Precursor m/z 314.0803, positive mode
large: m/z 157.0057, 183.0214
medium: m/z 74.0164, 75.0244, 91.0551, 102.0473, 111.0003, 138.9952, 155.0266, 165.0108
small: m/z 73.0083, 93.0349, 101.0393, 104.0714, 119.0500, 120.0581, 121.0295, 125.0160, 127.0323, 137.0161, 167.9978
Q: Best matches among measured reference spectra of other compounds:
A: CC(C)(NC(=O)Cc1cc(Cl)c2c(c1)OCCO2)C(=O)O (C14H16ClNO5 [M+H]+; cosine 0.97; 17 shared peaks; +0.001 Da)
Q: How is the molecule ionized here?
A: [M+H]+
Q: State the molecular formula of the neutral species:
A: C14H16ClNO5
Q: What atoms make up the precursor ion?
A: C14H17ClNO5+
Q: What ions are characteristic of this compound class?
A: 91.0551 = benzyl/tropylium
Q: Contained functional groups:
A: carboxylic acid, amide, benzene ring, aryl chloride
Q: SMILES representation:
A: CCN(CC(=O)O)C(=O)Cc1cc(Cl)c2c(c1)OCCO2
Q: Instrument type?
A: Bruker timsTOF Pro 2
Q: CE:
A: 60 eV
